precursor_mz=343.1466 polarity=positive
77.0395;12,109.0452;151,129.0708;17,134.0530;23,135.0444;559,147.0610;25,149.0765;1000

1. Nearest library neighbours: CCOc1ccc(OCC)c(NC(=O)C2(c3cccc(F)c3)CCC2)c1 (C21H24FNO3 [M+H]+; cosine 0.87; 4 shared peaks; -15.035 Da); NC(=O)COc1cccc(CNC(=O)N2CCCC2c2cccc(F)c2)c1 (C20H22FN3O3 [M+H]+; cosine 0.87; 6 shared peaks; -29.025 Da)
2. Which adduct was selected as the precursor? [M+H]+
3. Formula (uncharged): C19H19FN2O3
4. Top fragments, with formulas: 149.0765 C10H10F+; 135.0444 C8H7O2+; 109.0452 C7H6F+
5. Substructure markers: 135.0444 = methylenedioxybenzyl or methoxybenzoyl; 109.0452 = fluorobenzyl
6. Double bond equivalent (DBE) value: 11
7. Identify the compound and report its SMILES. O=C(NCc1ccc2c(c1)OCO2)NC1CCCc2cc(F)ccc21
8. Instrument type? Bruker timsTOF Pro 2
9. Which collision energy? 40 eV
